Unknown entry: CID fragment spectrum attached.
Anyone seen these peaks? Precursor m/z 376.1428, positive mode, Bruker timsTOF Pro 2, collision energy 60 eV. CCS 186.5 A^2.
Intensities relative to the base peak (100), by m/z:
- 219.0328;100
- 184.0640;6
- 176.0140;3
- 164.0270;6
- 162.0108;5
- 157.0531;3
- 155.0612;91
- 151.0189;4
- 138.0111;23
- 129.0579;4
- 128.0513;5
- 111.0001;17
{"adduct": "[M+H]+", "neutral_mass": "375.1350", "precursor_ion": "C19H23ClN3O3+", "fragments": "219.0328 C11H8ClN2O+; 155.0612 C10H7N2+; 111.0001 C6H4Cl+", "formula": "C19H22ClN3O3", "rdbe": "10", "groups": "carboxylic acid; amide; benzene ring; piperidine; pyrazole; aryl chloride", "smiles": "Cc1cn(-c2ccccc2Cl)nc1C(=O)N1CCCC(CCC(=O)O)C1", "name": "3-{1-[1-(2-chlorophenyl)-4-methyl-1H-pyrazole-3-carbonyl]piperidin-3-yl}propanoic acid"}
